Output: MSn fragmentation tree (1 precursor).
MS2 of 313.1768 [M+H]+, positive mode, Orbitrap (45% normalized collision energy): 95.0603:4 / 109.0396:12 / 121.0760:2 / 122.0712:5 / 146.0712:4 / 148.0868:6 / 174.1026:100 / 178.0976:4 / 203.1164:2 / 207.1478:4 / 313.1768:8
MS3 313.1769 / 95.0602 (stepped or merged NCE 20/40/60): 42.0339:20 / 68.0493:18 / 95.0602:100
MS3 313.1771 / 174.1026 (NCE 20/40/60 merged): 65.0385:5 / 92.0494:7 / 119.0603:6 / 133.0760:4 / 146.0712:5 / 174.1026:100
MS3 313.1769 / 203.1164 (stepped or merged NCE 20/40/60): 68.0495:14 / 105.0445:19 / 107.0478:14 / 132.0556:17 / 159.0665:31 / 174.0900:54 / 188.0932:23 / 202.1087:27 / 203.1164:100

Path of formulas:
C16H21N6O+, minus C11H14N4O gives C5H7N2+
C16H21N6O+, minus C6H9N3O gives C10H12N3+
Determine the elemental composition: C16H20N6O
Compound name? N-(1-{5H,6H,7H-cyclopenta[c]pyridazin-3-yl}azetidin-3-yl)-N,1-dimethyl-1H-pyrazole-5-carboxamide
Propose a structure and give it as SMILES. CN(C(=O)c1ccnn1C)C1CN(c2cc3c(nn2)CCC3)C1
